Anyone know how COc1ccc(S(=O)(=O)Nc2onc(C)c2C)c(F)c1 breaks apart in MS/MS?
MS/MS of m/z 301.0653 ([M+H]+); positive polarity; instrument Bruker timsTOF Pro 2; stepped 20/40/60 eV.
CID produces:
77.040 8
81.015 4 C5H2F+
82.022 9 C5H3F+
86.061 13
95.030 25 C6H4F+
95.061 7
96.045 5
97.046 4 C6H6F+
110.017 33 C6H3FO+
112.064 21 C5H8N2O+
113.041 17 C6H6FO+
125.041 15 C7H6FO+
141.036 92
173.007 16 C7H6FO2S+
189.002 73 C7H6FO3S+
301.066 100 C12H14FN2O4S+
Ion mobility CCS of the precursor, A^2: 166.0
